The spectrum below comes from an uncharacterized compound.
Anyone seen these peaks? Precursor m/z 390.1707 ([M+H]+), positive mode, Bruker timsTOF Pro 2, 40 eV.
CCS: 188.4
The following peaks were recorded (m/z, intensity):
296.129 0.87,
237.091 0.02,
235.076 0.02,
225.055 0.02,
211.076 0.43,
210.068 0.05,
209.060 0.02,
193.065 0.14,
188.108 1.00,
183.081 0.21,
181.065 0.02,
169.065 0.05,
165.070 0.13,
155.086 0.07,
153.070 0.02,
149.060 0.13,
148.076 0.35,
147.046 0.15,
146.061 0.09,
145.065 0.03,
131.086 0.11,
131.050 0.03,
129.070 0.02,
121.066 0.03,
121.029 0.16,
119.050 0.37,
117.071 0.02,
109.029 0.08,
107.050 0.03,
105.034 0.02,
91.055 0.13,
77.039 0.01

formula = C24H23NO4
smiles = CN(CC1COc2ccccc2O1)C(=O)c1ccccc1COc1ccccc1
